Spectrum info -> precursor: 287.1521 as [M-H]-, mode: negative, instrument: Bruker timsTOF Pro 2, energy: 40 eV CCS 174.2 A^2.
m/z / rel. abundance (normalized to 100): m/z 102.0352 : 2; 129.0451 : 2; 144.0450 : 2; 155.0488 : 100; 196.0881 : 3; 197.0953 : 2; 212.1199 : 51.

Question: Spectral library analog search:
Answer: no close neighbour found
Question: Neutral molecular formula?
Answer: C15H20N4O2
Question: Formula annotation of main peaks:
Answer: 212.1199 C13H14N3-
Question: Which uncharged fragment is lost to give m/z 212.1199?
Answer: C2H5NO2
Question: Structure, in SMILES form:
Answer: COc1ccccc1-n1nc(C(C)(C)C)cc1NC(N)=O
Question: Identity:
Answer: [3-tert-butyl-1-(2-methoxyphenyl)-1H-pyrazol-5-yl]urea
